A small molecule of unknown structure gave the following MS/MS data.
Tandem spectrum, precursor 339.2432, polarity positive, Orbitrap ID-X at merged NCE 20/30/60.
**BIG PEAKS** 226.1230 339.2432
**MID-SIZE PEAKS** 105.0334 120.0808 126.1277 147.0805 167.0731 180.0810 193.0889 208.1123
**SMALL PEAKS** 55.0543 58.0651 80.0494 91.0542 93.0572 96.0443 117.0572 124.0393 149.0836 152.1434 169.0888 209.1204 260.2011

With [M+H]+ as the ion type, we get M = 339.2432 - 1.0073 = 338.2359.
Entry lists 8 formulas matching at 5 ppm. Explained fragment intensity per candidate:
C22H30N2O +0.3 ppm, 99%
C14H32ClFN6 -0.5 ppm, 60%
C12H28F2N8O +1.5 ppm, 69%
C19H31FN2O2 -3.1 ppm, 32%
The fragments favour C22H30N2O (+0.3 ppm; RDBE 9).
Which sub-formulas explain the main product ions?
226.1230 C15H16NO+, loss of C7H15N
208.1123 C15H14N+, loss of C7H17NO
193.0889 C14H11N+, loss of C8H20NO
126.1277 C8H16N+, loss of C14H15NO
105.0334 C7H5O+, loss of C15H26N2
Portions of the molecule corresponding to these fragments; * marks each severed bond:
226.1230 *CCCC(O)(c1ccccc1)c1ccccn1
208.1123 *CCCC(*)(c1ccccc1)c1ccccn1
193.0889 *CCC(*)(c1ccccc1)c1ccccn1
126.1277 *CN1C(C)CCCC1C
Chemical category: Phenylbutylamines
Top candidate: Pirmenol, C22H30N2O, SMILES CC1CCCC(C)N1CCCC(O)(c1ccccc1)c1ccccn1
